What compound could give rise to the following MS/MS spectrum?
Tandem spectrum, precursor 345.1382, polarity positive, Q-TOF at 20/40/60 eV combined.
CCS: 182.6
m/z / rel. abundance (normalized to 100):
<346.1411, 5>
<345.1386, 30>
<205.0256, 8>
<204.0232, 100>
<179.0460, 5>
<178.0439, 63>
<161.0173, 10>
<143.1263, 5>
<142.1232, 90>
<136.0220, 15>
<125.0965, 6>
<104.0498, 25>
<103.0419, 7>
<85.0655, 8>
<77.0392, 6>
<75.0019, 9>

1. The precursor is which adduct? [M+H]+
2. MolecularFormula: C17H20N4O2S
3. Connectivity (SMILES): O=C(Nc1nnc(-c2ccccc2)s1)NC1(C2CCCCO2)CC1
